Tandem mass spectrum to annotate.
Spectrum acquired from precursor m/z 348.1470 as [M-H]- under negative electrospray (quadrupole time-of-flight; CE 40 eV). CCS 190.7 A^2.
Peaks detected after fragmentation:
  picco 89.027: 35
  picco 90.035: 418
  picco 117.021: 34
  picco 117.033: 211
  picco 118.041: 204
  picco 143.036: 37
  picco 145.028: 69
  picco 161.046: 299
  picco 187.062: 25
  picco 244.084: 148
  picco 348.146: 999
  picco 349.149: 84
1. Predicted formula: C19H19N5O2
2. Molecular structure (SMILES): Cc1ccc(CN2CCC(NC(=O)c3ccc4[nH]nnc4c3)C2=O)cc1
